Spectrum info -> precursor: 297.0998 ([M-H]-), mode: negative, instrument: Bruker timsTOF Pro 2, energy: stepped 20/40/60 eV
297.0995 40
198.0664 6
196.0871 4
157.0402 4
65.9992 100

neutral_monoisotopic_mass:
298.1066
Elemental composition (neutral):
C15H14N4O3
Which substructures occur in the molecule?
amide, methoxy, benzene ring, pyrazole
Give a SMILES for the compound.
COc1cc(C(=O)Nc2cn(-c3ccccc3)nc2C)on1
